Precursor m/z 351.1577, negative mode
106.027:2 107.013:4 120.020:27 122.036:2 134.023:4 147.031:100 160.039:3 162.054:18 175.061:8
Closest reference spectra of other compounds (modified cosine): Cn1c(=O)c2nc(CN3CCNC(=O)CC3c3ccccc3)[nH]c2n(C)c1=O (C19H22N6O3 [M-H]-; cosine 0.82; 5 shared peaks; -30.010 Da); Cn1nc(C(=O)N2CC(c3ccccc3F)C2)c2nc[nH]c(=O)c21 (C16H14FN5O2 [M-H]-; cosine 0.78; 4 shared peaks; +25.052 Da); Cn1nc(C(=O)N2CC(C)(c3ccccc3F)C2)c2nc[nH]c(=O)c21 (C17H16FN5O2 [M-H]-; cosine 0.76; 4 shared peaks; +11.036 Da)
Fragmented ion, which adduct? [M-H]-
Exact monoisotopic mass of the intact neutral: 352.1648
Candidate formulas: C18H20N6O2 (+0.6 ppm), C14H25FN2O7 (+1.1 ppm), C18H28N2OS2 (+1.9 ppm), C9H23F3N6O5 (-9.2 ppm); 59 CHNOPSFCl formulas within 10 ppm
Formula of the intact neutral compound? C18H20N6O2
List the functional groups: amide, pyridine, pyrrolidine, pyrazole, pyrimidine
Proper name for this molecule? 1-methyl-3-[(2S)-2-[2-(pyridin-2-yl)ethyl]pyrrolidine-1-carbonyl]-1H,6H,7H-pyrazolo[4,3-d]pyrimidin-7-one
What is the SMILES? Cn1nc(C(=O)N2CCCC2CCc2ccccn2)c2nc[nH]c(=O)c21
Which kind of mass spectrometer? Bruker timsTOF Pro 2
Which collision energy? 60 eV
CCS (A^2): 180.7
